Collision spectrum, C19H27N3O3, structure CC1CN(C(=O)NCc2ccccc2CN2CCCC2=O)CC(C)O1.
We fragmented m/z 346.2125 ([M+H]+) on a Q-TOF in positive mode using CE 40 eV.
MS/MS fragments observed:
  98.097 | 0.076 <C6H12N+>
  105.070 | 1.000 <C8H9+>
  116.107 | 0.150 <C6H14NO+>
  146.061 | 0.038 <C9H8NO+>
  187.123 | 0.031 <C12H15N2+>
  188.108 | 0.264 <C12H14NO+>
Ion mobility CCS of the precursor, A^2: 187.3
